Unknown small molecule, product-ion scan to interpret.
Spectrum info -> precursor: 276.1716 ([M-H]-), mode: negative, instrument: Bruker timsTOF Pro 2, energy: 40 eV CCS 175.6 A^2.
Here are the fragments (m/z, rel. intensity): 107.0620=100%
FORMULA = C15H23N3O2
SMILES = Cc1ccc(NC(=O)NCC2CCOC2C(C)C)cn1
